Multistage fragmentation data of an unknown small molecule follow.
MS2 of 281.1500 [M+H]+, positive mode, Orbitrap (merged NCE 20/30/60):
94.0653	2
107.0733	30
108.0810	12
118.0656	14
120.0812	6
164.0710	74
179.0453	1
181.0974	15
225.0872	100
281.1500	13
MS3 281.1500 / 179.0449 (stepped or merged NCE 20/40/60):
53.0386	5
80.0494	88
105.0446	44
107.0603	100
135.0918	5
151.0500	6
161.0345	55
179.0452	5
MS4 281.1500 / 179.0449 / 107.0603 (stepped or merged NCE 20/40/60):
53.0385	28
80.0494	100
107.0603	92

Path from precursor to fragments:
C14H21N2O4+, minus C6H14O gives C8H7N2O3+
Formula	C14H20N2O4
Smiles	Cc1cc(CC(NC(=O)OC(C)(C)C)C(=O)O)ccn1
